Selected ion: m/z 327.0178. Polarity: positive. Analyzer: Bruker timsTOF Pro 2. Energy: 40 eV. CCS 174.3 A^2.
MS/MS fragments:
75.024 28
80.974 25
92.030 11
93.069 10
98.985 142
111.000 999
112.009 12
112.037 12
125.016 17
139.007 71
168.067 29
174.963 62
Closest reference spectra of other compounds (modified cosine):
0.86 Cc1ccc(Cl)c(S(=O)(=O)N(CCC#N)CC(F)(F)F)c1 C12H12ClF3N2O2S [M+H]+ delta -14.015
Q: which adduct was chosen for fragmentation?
[M+H]+
Molecular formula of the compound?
C11H10ClF3N2O2S
Substructures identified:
nitrile; sulfonamide; benzene ring; trifluoromethyl; aryl chloride
Best-matching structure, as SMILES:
N#CCCN(CC(F)(F)F)S(=O)(=O)c1ccc(Cl)cc1
